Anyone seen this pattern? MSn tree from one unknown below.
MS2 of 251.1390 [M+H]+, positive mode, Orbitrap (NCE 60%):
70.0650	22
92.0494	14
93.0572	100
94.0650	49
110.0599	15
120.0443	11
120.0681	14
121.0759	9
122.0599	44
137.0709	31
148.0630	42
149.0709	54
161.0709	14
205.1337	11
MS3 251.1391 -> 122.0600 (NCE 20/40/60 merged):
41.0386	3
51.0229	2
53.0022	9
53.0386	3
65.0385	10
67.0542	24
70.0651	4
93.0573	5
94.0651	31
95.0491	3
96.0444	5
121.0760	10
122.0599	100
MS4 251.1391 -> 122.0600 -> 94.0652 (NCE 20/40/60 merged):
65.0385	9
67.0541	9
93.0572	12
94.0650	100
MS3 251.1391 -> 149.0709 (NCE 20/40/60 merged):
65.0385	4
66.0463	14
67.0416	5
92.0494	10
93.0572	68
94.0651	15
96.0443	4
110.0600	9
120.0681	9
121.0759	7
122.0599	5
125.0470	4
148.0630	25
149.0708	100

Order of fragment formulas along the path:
C13H19N2O3+ -(C6H11NO2)-> C7H8NO+ -(CO)-> C6H8N+
C13H19N2O3+ -(C5H10O2)-> C8H9N2O+
Formula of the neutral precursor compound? C13H18N2O3. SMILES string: Cc1cncc(C(=O)NC(CC(C)C)C(=O)O)c1.
